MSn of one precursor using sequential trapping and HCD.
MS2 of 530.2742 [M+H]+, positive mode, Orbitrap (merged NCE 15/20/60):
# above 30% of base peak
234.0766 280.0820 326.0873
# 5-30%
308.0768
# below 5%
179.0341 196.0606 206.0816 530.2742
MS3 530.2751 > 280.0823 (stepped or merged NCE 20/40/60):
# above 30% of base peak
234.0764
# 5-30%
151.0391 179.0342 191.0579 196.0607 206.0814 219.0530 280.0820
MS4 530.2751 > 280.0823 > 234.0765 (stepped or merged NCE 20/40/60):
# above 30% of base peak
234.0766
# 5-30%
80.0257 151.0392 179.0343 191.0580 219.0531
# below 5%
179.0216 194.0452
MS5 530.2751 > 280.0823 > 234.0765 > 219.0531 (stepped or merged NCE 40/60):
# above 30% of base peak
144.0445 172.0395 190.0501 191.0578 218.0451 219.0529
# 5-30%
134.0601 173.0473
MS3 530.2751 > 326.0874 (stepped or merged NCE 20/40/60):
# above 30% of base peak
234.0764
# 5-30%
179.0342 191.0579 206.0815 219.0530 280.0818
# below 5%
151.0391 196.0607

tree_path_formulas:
C29H40NO8+ -(C16H26O2)-> C13H14NO6+ -(CH2O2)-> C12H12NO4+ -(CH3)-> C11H9NO4+
C29H40NO8+ -(C15H24)-> C14H16NO8+
{"formula": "C29H39NO8", "class": "Organic acids and derivatives > Carboxylic acids and derivatives > Amino acids, peptides, and analogues", "smiles": "COc1cc2c(c(O)c1OCC=C(C)CCC=C(C)CCC=C(C)C)CN(C(CCC(=O)O)C(=O)O)C2=O"}
